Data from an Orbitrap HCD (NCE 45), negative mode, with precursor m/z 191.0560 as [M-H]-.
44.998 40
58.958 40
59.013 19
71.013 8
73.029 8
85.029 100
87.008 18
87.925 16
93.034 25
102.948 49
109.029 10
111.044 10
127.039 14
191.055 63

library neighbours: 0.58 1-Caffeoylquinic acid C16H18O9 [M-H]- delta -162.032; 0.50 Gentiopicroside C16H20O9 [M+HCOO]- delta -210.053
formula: C7H12O6
fragments: 93.034 C6H5O-, 85.029 C4H5O2-, 44.998 CHO2-
rdbe: 2
class: Alcohols and polyols
name: quinic acid
smiles: O=C(O)C1(O)CC(O)C(O)C(O)C1
reported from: Vicia faba, Vaccinium macrocarpon, Punica granatum, among others
